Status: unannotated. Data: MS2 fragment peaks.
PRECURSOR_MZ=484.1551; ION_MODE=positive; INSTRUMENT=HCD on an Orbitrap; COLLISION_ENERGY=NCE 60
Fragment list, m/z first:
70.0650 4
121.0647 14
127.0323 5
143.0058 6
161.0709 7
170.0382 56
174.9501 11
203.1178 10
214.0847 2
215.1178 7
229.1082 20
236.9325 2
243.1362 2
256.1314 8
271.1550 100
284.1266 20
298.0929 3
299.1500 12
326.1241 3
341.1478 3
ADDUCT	[M+H]+
FORMULA	C24H23ClFN5O3
SMILES	COc1cccc(N2CC(C)Cn3c2nc2c3c(=O)n(Cc3c(F)cccc3Cl)c(=O)n2C)c1
